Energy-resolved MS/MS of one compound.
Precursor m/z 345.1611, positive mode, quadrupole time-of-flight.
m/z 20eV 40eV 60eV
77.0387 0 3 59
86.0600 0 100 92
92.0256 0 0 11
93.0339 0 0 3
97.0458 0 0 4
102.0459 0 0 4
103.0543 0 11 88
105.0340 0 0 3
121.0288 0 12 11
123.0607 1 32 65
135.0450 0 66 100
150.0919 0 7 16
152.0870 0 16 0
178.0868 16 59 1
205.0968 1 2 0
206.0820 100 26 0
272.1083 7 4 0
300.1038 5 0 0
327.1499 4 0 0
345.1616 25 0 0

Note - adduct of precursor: [M+H]+
What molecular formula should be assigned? C19H21FN2O3
What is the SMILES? CN(C)C(=O)COc1ccccc1C(=O)NCCc1cccc(F)c1
